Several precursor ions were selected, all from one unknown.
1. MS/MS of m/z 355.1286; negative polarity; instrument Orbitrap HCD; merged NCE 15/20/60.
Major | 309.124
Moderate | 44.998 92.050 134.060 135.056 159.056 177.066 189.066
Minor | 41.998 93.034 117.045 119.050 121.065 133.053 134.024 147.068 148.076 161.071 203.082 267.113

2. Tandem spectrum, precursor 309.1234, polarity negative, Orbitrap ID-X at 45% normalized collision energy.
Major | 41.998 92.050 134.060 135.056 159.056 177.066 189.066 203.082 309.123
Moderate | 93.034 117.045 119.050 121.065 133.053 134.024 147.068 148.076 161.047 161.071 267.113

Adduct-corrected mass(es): 310.1304 from 355.1286 as [M+HCOO]-; 310.1307 from 309.1234 as [M-H]-.
1. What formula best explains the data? C18H18N2O3
2. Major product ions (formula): from the [M+HCOO]- precursor, 189.066 C10H9N2O2-, 177.066 C9H9N2O2-, 159.056 C9H7N2O-, 134.060 C8H8NO-, 92.050 C6H6N-
3. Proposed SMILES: CC(=O)Nc1ccc(C(=O)NCC2COc3ccccc32)cc1
4. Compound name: N-[(2,3-dihydro-1-benzofuran-3-yl)methyl]-4-acetamidobenzamide
